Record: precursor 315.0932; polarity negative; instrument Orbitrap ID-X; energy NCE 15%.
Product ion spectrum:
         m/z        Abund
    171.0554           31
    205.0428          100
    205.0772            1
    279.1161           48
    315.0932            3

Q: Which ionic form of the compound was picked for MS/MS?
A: [M+Cl]-
Q: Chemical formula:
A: C14H20N2O2S
Q: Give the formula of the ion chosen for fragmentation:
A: C14H20ClN2O2S-
Q: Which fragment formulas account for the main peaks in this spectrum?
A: 279.1161 C14H19N2O2S-
Q: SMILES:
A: CC(C)(C)OC(=O)NC(Cc1ccccc1)C(N)=S
